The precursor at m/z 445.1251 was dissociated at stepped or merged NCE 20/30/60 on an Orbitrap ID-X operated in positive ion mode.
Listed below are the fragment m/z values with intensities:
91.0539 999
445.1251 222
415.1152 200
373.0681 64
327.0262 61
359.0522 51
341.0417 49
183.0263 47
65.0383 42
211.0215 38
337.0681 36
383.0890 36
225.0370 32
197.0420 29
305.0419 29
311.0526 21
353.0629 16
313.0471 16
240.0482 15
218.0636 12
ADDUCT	[M+H]+
NEUTRAL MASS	444.1177
PRECURSOR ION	C22H25N2O4S2+
FRAGMENTS	415.1152 C21H23N2O3S2+, 373.0681 C18H17N2O3S2+, 359.0522 C17H15N2O3S2+, 327.0262 C16H11N2O2S2+, 91.0539 C7H7+
NEUTRAL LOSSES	CH2O (formaldehyde) to 415.1152
DIAGNOSTIC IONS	91.0539 = benzyl/tropylium
FORMULA	C22H24N2O4S2
RDBE	12
GROUPS	ester; methoxy; thioether; benzene ring; thiophene; pyrimidine
SMILES	CCC1(C)Cc2c(sc3nc(SCC(=O)OC)n(Cc4ccccc4)c(=O)c23)CO1
